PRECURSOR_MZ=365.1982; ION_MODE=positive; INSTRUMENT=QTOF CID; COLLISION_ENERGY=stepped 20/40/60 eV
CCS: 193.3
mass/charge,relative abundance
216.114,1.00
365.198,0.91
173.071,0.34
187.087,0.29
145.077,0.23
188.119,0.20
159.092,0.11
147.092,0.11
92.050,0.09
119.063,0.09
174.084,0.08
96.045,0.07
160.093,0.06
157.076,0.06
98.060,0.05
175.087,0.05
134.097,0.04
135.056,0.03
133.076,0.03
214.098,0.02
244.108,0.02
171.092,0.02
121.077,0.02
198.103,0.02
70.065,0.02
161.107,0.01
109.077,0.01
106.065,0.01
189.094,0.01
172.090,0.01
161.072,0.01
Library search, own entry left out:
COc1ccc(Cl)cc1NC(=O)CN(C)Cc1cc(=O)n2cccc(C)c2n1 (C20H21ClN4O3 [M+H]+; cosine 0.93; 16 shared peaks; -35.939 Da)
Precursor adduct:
[M+H]+
Possible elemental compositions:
C18H25FN4O3 (-0.4 ppm), C9H27F2N8O3P (-0.7 ppm), C11H25FN10OS (-2.3 ppm), C21H24N4O2 (+2.7 ppm), C13H28N6O4S (+4.5 ppm); 47 CHNOPSFCl formulas within 10 ppm
Q: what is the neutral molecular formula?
C21H24N4O2
Assigned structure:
Cc1ccc2nc(CN(C)CC(=O)Nc3ccccc3CC)cc(=O)n2c1
